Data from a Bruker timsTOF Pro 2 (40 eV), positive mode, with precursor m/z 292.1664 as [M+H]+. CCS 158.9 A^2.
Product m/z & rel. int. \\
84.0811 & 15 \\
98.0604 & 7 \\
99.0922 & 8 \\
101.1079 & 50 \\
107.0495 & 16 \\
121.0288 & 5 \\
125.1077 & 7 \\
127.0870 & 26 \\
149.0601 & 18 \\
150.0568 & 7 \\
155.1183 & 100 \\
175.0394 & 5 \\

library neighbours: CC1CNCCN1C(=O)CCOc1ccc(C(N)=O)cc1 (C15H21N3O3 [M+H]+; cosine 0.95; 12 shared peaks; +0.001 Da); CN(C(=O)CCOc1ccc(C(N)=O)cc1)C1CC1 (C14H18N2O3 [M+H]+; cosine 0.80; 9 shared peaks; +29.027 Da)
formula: C15H21N3O3
fragments: 155.1183 C8H15N2O+; 149.0601 C9H9O2+; 127.0870 C6H11N2O+; 107.0495 C7H7O+; 101.1079 C5H13N2+
smiles: CC1CN(C(=O)CCOc2ccc(C(N)=O)cc2)CCN1
